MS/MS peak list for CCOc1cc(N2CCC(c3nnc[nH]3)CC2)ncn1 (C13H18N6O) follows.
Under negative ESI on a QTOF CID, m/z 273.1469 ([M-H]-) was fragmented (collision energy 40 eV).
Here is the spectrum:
94.0296(3), 107.0497(9), 109.0290(35), 110.0362(100), 122.0359(4), 122.0724(69), 131.0373(4), 134.0729(14), 138.0675(33), 148.0515(3), 273.1446(3)
